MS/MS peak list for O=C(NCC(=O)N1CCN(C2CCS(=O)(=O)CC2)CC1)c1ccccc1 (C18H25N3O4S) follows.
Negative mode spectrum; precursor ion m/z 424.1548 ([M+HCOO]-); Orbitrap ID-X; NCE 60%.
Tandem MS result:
strong (>30%): 44.9977 63.9618 116.0499 160.0396
medium (5-30%): 64.9697 177.0661 203.0818
weak (<5%): 245.1282
